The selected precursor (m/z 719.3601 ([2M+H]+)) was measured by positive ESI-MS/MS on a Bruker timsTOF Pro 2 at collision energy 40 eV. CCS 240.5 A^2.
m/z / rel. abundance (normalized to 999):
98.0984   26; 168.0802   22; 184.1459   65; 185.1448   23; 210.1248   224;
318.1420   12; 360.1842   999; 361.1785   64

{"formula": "C18H22FN5O2", "fragments": "184.1459 C9H18N3O+", "rdbe": "10", "smiles": "O=C(NCc1ccc(C#N)c(F)c1)N1CCC2C(C1)NC(=O)N2C(C)C"}
